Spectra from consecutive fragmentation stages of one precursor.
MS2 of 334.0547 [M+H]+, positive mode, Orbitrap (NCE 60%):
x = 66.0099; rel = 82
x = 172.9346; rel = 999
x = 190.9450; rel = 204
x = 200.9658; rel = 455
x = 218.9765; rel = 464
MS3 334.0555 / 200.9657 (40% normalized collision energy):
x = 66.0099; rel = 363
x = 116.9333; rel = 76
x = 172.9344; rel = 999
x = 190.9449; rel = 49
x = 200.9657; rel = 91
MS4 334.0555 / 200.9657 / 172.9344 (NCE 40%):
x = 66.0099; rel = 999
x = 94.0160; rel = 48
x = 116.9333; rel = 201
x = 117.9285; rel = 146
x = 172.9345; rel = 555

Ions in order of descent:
C15H17BrN3O+, minus C9H11N gives C6H6BrN2O+, minus C2H4 gives C4H2BrN2O+
What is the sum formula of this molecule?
C15H16BrN3O
Deduced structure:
CCn1cc(Br)c(C(=O)Nc2ccc3c(c2)CCC3)n1
